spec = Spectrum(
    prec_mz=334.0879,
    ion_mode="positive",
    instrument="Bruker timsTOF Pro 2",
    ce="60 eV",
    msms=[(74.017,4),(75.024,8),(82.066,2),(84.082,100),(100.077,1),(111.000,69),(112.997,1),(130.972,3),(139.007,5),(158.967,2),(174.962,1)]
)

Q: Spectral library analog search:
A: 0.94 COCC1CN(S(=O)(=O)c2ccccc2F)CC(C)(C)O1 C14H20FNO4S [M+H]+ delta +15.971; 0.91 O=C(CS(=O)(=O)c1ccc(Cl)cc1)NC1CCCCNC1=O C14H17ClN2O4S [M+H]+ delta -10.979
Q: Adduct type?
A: [M+H]+
Q: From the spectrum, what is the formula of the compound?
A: C14H20ClNO4S
Q: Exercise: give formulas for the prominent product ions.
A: 130.972 C5H4ClS+, 111.000 C6H4Cl+, 84.082 C5H10N+, 75.024 C6H3+, 74.017 C6H2+
Q: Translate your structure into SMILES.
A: COCC1CN(S(=O)(=O)c2ccccc2Cl)CC(C)(C)O1
Q: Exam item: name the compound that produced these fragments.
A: 4-(2-chlorobenzenesulfonyl)-6-(methoxymethyl)-2,2-dimethylmorpholine
